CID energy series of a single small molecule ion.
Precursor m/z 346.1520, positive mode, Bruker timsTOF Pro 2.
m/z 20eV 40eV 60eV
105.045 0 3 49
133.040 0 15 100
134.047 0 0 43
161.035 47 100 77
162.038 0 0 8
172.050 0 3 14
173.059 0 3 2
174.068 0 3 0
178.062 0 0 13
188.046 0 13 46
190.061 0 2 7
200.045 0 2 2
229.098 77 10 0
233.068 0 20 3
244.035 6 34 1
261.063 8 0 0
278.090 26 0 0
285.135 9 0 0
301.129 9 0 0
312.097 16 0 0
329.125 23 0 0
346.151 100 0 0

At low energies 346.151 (C16H20N5O4+) dominates the spectrum; 133.040 (C7H5N2O+) does so at high energies.
Determine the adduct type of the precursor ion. [M+H]+. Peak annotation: 329.125 C16H17N4O4+, 312.097 C16H14N3O4+, 278.090 C11H12N5O4+, 244.035 C11H6N3O4+, 233.068 C10H9N4O3+, 229.098 C13H13N2O2+, 188.046 C9H6N3O2+, 178.062 C8H8N3O2+. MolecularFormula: C16H19N5O4. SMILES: NC(=O)C(NC(=O)c1ccc2c(c1)[nH]c(=O)n2C1CCCC1)C(N)=O. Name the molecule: 2-[(1-cyclopentyl-2-oxo-2,3-dihydro-1H-1,3-benzodiazol-5-yl)formamido]propanediamide.
